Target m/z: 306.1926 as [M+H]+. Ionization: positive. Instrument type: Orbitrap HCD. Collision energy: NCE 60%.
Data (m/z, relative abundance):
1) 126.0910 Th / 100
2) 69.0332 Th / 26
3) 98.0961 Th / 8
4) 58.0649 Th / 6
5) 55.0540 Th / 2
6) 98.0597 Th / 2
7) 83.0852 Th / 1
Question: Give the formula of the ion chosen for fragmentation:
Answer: C15H24N5O2+
Question: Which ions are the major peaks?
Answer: 126.0910 C7H12NO+; 98.0961 C6H12N+; 69.0332 C4H5O+; 58.0649 C3H8N+
Question: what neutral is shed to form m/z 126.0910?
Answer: C8H12N4O
Question: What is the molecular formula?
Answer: C15H23N5O2
Question: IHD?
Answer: 7
Question: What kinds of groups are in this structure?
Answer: amide; lactam
Question: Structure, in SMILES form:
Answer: CCC(C(=O)N1CC(n2nc(C)nc2C)C1)N1CCCC1=O
